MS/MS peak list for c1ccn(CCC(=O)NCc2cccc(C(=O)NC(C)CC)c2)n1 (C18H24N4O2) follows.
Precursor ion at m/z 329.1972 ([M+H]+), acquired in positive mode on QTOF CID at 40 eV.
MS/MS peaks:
Peak m/z|Height|Annotation
188.0716|100|C11H10NO2+
119.0496|47|C8H7O+
123.0558|23|C6H7N2O+
134.0607|14|C8H8NO+
91.0543|9|C7H7+
69.0448|8|C3H5N2+
106.0653|8|C7H8N+
256.1091|7|C14H14N3O2+
185.0716|4|C11H9N2O+
115.0542|3|
117.0699|3|
160.0769|2|C10H10NO+
107.0488|2|C7H7O+
CCS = 179.0
